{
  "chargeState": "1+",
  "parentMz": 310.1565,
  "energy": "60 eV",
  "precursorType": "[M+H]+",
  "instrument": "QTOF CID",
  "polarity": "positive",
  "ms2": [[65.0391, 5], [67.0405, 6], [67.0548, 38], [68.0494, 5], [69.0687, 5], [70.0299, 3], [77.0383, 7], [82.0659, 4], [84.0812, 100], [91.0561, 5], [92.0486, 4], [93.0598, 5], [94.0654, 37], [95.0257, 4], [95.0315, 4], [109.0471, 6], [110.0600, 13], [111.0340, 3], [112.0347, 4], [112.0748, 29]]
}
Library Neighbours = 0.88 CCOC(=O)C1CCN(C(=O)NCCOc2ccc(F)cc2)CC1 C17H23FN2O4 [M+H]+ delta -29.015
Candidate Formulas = C17H24ClNO2 (-1.1 ppm), C15H20FN3O3 (+1.1 ppm), C13H25FNO4P (-4.2 ppm); 27 CHNOPSFCl formulas within 10 ppm
Formula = C15H20FN3O3
Diagnostic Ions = 109.0471 = fluorobenzyl; 84.0812 = tetrahydropyridinium (piperidine type); 77.0383 = phenyl
Smiles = NC(=O)C1CCN(C(=O)NCCOc2ccc(F)cc2)CC1
